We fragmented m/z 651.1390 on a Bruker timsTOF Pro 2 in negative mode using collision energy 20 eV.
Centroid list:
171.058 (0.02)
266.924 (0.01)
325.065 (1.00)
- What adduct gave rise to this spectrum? [2M-H]-
- What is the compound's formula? C17H14N2O3S
- Major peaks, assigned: 325.065 C17H13N2O3S-
- Structure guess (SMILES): O=C(O)CC(NC(=O)c1cncc2ccccc12)c1cccs1
